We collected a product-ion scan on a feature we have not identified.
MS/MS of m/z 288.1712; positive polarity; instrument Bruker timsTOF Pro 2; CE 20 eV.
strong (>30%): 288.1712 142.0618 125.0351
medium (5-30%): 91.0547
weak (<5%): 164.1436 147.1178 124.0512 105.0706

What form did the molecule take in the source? [M+H]+. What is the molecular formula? C16H21N3O2. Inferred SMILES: Cn1nc(C(=O)NCC(C)(C)Cc2ccccc2)cc1O. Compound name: N-(2,2-dimethyl-3-phenylpropyl)-5-hydroxy-1-methyl-1H-pyrazole-3-carboxamide.
